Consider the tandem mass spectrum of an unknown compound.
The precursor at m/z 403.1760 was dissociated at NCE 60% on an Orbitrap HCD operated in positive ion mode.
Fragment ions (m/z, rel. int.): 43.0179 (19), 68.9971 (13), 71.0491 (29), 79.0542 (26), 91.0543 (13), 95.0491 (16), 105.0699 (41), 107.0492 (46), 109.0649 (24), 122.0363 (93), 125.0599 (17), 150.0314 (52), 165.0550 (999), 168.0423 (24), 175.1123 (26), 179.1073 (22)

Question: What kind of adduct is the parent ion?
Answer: [M+H]+
Question: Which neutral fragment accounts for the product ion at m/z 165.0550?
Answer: C13H18O4
Question: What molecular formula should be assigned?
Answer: C22H26O7
Question: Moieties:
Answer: ester; ketone; phenol; alcohol; methoxy; benzene ring
Question: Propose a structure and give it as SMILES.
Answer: CCCC1=CC2=C(CO1)C(=O)C(C)(O)C(OC(=O)c1c(C)cc(OC)cc1O)C2
